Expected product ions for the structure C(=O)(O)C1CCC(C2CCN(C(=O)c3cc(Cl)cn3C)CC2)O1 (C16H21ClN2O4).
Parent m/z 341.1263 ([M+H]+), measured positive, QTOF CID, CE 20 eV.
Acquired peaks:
strong (>30%): 142.0065 [C6H5ClNO+] 341.1269 [C16H22ClN2O4+]
medium (5-30%): 154.1239 [C9H16NO+] 226.1084 [C11H16NO4+]
weak (<5%): 115.0400 [C5H7O3+] 180.1022 [C10H14NO2+] 198.1126 [C10H16NO3+]
